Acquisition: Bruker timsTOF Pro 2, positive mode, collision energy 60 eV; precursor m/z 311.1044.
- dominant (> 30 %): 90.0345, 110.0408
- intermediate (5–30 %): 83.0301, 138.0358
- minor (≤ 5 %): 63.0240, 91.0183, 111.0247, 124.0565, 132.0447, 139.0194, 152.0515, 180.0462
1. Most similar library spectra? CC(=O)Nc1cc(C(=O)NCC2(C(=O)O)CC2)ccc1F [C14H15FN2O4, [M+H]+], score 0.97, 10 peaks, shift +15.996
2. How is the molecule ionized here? [M+H]+
3. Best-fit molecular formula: C14H15FN2O5
4. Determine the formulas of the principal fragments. 180.0462 C9H7FNO2+; 138.0358 C7H5FNO+; 110.0408 C6H5FN+
5. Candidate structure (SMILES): CC(=O)Nc1cc(C(=O)N2CCOCC2C(=O)O)ccc1F
6. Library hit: 4-(3-acetamido-4-fluorobenzoyl)morpholine-3-carboxylic acid
